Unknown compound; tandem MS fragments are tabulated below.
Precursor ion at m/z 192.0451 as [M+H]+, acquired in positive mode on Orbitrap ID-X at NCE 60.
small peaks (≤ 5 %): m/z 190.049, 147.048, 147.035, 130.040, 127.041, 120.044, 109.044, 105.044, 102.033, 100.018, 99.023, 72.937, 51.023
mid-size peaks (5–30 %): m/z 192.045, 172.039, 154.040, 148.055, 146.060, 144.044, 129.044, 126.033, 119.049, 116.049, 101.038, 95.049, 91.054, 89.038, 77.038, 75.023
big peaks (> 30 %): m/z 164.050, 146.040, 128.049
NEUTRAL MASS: 191.0383
FRAGMENTS: 172.039 C10H6NO2+, 164.050 C9H7FNO+, 148.055 C9H7FN+, 146.040 C9H5FN+, 144.044 C9H6NO+, 128.049 C9H6N+, 126.033 C9H4N+, 77.038 C6H5+
DIAGNOSTIC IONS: 77.038 = phenyl
FORMULA: C10H6FNO2
RDBE: 8
GROUPS: carboxylic acid, benzene ring, pyridine, aryl fluoride
SMILES: c1(C(=O)O)cnc2c(F)cccc2c1
NAME: 8-Fluoroquinoline-3-carboxylic acid
